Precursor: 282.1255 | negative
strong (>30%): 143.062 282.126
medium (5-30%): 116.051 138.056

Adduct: [M-H]-
Formula: C16H17N3O2
Fragments: 143.062 C9H7N2-; 138.056 C7H8NO2-
Smiles: CC1(C(=O)NCC(=O)Nc2cnc3ccccc3c2)CC1
Instrument: Bruker timsTOF Pro 2
Collision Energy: stepped 20/40/60 eV
Ccs: 173.0
